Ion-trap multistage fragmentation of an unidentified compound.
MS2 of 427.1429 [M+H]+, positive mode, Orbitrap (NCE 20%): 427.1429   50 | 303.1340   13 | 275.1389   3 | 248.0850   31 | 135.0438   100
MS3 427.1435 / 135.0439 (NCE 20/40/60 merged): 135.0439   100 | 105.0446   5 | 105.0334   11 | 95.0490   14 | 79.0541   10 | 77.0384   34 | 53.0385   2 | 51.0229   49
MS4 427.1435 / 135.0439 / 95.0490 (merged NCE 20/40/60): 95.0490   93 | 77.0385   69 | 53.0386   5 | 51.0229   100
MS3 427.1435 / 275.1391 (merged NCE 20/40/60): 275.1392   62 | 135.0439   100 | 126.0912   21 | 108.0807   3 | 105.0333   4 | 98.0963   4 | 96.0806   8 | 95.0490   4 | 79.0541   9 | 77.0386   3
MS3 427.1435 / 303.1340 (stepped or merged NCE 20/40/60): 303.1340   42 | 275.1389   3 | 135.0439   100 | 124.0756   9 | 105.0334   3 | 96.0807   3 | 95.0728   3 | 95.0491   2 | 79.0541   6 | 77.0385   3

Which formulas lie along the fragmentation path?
C21H23N4O4S+, minus C13H16N4O2S gives C8H7O2+, minus C2O gives C6H7O+
C21H23N4O4S+, minus C6H4N2OS gives C15H19N2O3+
Formula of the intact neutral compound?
C21H22N4O4S
Please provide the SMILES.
O=C(CN1CCC(c2nc(-c3cccs3)no2)CC1)NCc1ccc2c(c1)OCO2
